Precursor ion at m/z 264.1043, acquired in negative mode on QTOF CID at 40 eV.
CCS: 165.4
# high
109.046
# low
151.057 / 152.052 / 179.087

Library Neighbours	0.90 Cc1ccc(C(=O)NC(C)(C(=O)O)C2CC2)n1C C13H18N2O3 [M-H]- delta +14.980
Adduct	[M-H]-
Neutral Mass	265.1114
Candidate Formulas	C14H16FNO3 (+0.6 ppm), C11H21Cl2N3 (+1.2 ppm), C10H15N7S (+2.3 ppm); 17 CHNOPSFCl formulas within 10 ppm
Formula	C14H16FNO3
Precursor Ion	C14H15FNO3-
Smiles	Cc1cc(C(=O)NC(C)(C(=O)O)C2CC2)ccc1F
